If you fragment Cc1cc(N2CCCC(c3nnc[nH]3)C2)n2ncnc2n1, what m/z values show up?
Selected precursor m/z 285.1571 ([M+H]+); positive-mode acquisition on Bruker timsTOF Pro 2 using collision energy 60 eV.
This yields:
strong (>30%): 108.0558 109.0525 120.0557 134.0589 162.0776
medium (5-30%): 82.0398 92.0495 96.0559
